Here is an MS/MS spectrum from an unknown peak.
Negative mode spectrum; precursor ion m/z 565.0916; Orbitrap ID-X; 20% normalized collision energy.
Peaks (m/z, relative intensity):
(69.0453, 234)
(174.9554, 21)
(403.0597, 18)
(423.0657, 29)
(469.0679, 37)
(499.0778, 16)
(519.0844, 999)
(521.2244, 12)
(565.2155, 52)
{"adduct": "[M+HCOO]-", "fragments": "519.0844 C21H17ClF5N4O4-", "formula": "C21H18ClF5N4O4", "smiles": "CCn1c(CO)nn(-c2cc(OC(C)C(F)(F)F)c(C(=O)Nc3c(F)cccc3Cl)cc2F)c1=O"}
